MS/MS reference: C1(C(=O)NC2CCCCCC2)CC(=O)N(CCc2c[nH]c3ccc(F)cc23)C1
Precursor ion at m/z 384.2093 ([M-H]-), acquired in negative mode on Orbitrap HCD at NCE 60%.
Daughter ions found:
strong (>30%): 166.122 [C10H16NO-] 194.117 [C11H16NO2-]
medium (5-30%): 41.998 [CNO-] 98.024 [C4H4NO2-] 160.056 [C10H7FN-] 223.144 [C12H19N2O2-]
weak (<5%): 70.029 [C3H4NO-] 82.029 [C4H4NO-] 147.048 [C9H6FN-] 177.082 [C10H10FN2-]
